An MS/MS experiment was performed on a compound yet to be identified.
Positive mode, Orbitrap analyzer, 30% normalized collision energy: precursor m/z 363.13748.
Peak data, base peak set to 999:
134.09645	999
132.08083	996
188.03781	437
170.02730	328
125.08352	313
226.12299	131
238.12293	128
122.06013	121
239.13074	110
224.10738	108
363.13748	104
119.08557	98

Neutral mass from [M+H]+: 363.13748 - 1.0073 = 362.1302 Da.
Candidates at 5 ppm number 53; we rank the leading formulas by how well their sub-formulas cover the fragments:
C16H16F2N6O2 -0.2 ppm, 100%
C18H22N2O4S +0.5 ppm, 100%
C17H20FN4O2P -1.6 ppm, 100%
C19H15FN6O +2.9 ppm, 100%
C13H17F3N6O3 -3.4 ppm, 100%
Coverage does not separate C18H22N2O4S from C16H16F2N6O2; the formula is C18H22N2O4S (+0.5 ppm, RDBE 9).
Explained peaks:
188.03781 C7H10NO3S+, loss of C11H13NO
170.02730 C7H8NO2S+, loss of C11H15NO2
134.09645 C9H12N+, loss of C9H11NO4S
132.08083 C9H10N+, loss of C9H13NO4S
125.08352 C7H11NO+, loss of C11H12NO3S
Structural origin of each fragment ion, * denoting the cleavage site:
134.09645 *N1CCc2ccccc2C1
132.08083 *N1CCc2ccccc2C1
Annotation: CC(=O)N1CC2(C1)C(C(=O)N1CCc3ccccc3C1)CCS2(=O)=O, C18H22N2O4S
